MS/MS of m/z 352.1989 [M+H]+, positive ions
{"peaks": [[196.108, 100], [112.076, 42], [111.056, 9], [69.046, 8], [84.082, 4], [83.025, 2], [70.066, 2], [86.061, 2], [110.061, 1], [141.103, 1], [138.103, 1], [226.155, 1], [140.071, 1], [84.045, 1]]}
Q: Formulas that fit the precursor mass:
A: C16H25N5O4 (+2.8 ppm), C14H27F2N5OS (+3.4 ppm), C16H26ClN7 (-6.3 ppm), C18H29ClF3N (-6.9 ppm), C12H27FN7O2P (-9.0 ppm); 30 CHNOPSFCl formulas within 10 ppm
Q: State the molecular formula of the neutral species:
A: C16H25N5O4
Q: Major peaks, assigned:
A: 196.108 C9H14N3O2+, 112.076 C6H10NO+, 111.056 C5H7N2O+
Q: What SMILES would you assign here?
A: O=C(C)N1CCN(C(=O)CN2CC(C)OC(c3nc(C)no3)C2)CC1
Q: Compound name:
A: 1-(4-acetylpiperazin-1-yl)-2-[(2R,6R)-2-methyl-6-(3-methyl-1,2,4-oxadiazol-5-yl)morpholin-4-yl]ethan-1-one
Q: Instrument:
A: Bruker timsTOF Pro 2
Q: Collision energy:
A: 40 eV
Q: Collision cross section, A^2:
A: 185.5
